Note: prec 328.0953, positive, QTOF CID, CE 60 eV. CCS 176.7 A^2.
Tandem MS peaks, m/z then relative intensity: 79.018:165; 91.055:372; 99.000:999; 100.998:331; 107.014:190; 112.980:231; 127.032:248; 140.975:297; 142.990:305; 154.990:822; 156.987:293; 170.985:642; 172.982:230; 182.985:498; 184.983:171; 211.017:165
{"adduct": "[M+H]+", "neutral_mass": "327.0874", "precursor_ion": "C15H19ClNO5+", "formula": "C15H18ClNO5", "smiles": "COC(=O)C(C)(C)NC(=O)c1cc(Cl)c2c(c1)OCCCO2"}
